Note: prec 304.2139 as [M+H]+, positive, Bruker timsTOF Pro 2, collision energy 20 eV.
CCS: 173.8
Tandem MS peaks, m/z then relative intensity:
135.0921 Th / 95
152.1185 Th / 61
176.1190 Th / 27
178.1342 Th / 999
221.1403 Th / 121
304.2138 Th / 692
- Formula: C16H25N5O
- SMILES: CCCCc1noc(C(C)NCC2CCCn3ccnc32)n1
